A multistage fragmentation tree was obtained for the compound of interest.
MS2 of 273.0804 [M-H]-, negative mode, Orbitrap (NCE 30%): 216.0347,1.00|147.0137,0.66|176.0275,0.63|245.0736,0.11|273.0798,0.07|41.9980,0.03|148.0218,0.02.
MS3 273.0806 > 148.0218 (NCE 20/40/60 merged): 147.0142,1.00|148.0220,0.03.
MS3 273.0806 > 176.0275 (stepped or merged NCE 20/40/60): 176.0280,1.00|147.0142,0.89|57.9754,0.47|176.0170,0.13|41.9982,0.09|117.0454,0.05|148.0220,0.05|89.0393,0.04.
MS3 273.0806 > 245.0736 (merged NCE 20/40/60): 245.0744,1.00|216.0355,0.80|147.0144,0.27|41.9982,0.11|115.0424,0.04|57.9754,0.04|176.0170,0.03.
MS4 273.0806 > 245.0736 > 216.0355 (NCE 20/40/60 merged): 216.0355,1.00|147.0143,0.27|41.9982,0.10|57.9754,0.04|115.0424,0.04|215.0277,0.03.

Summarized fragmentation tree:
C13H13N4OS- -(C5H7NO)-> C8H6N3S-
C13H13N4OS- -(N2)-> C13H13N2OS- -(C2H5)-> C11H8N2OS-
Formula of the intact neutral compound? C13H14N4OS. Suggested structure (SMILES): O=C(Nc1snnc1-c1ccccc1)C1CCCN1.
